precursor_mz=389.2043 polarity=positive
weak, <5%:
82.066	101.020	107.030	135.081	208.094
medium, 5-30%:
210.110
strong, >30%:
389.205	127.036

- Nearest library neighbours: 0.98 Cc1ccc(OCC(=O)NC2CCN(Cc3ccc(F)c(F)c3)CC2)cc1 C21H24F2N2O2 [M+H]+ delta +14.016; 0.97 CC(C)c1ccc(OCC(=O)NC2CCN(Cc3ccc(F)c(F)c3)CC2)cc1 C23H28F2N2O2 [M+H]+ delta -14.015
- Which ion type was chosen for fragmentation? [M+H]+
- Candidate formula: C22H26F2N2O2
- Please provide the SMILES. CCc1ccc(OCC(=O)NC2CCN(Cc3ccc(F)c(F)c3)CC2)cc1
- Instrument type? Bruker timsTOF Pro 2
- Which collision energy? stepped 20/40/60 eV
- Collision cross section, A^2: 198.1
